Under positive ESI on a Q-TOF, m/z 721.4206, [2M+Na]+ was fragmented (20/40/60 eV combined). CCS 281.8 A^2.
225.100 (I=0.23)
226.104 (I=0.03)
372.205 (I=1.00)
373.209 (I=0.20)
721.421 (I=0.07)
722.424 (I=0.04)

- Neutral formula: C22H27N3O
- how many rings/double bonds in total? 11
- Give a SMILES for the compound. CC(C(=O)Nc1ncccc1CN1CCc2ccccc2CC1)C1CC1
- Substance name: 2-cyclopropyl-N-{3-[(2,3,4,5-tetrahydro-1H-3-benzazepin-3-yl)methyl]pyridin-2-yl}propanamide
